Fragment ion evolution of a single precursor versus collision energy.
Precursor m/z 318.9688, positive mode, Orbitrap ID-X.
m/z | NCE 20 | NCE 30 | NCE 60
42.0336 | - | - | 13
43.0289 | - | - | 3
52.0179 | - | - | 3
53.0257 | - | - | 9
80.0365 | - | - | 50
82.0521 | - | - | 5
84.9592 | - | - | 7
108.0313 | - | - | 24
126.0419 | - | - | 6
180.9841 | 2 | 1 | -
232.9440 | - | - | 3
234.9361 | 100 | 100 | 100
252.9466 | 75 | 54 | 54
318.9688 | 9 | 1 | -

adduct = [M+H]+
formula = C8H7IN4O2
smiles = Cn1cc(I)c(C(=O)Nc2ccon2)n1
name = 4-iodo-N-(3-isoxazolyl)-1-methyl-1H-pyrazole-3-carboxamide
